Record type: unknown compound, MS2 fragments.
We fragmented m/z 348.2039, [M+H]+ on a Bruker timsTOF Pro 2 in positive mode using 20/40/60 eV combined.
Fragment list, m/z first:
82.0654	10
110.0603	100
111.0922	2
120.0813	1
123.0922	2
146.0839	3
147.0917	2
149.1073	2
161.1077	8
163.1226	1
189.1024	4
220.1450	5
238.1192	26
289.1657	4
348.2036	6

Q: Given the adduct [M+H]+, what is the neutral mass? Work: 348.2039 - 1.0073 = 347.1966 Da.
Elemental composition C17H25N5O3 (+2.5 ppm, RDBE 8), picked from 24 formulas within 10 ppm.
Given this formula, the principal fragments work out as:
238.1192 C11H16N3O3+, loss of C6H10N2
220.1450 C12H18N3O+, loss of C5H8N2O2
161.1077 C10H13N2+, loss of C7H13N3O3
110.0603 C6H8NO+, loss of C11H18N4O2
82.0654 C5H8N+, loss of C12H18N4O3
Putative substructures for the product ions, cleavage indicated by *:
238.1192 *C1C(CN2C(=O)NC(C)(C)C2=O)CC(=O)N1C
220.1450 *CC1CC(=O)N(C)C1c1c(C)nn(C)c1C
110.0603 *CC1CC(=O)N(C)C1*
Pretty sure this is Cc1nn(C)c(C)c1C1C(CN2C(=O)NC(C)(C)C2=O)CC(=O)N1C - formula checks out as C17H25N5O3.
